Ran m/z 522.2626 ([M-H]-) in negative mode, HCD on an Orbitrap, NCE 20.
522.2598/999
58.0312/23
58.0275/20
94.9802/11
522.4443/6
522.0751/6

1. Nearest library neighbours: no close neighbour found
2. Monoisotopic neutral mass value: 523.2696
3. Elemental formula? C30H33N7O2
4. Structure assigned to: Discontinued See A191400
5. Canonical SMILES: c1cc(C(C)C)c(C)cc1NC(=O)c1cccc(-c2nn(C3CCCN(C(=O)C=C)C3)c3ncnc(N)c23)c1
